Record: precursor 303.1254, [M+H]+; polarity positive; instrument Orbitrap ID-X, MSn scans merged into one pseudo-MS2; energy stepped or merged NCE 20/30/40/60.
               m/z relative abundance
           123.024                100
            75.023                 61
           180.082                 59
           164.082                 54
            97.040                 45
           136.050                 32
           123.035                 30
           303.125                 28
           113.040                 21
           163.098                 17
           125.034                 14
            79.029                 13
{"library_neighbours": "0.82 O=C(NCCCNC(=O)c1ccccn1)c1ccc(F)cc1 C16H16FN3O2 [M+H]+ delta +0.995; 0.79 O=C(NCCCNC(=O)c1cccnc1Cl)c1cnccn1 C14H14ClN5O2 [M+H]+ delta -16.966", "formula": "C15H15FN4O2", "name": "N-{3-[(2-fluorobenzoyl)amino]propyl}-2-pyrazinecarboxamide", "smiles": "O=C(NCCCNC(=O)c1ccccc1F)c1cnccn1"}
